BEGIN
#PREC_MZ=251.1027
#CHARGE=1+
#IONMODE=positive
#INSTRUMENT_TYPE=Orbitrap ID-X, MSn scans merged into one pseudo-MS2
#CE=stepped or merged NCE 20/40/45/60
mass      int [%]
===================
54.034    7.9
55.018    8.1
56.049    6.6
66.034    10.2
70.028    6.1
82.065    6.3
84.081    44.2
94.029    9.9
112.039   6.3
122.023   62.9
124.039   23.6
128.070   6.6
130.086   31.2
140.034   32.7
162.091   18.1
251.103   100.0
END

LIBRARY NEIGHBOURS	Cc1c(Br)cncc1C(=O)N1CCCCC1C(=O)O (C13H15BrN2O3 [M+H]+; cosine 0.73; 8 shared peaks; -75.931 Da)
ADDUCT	[M+H]+
FORMULA	C12H14N2O4
FRAGMENTS	140.034 C6H6NO3+; 130.086 C6H12NO2+; 124.039 C6H6NO2+; 122.023 C6H4NO2+; 94.029 C5H4NO+; 84.081 C5H10N+; 66.034 C4H4N+; 55.018 C3H3O+
DIAGNOSTIC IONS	84.081 = tetrahydropyridinium (piperidine type)
SMILES	O=C(O)C1CCCCN1C(=O)c1ccc(=O)[nH]c1
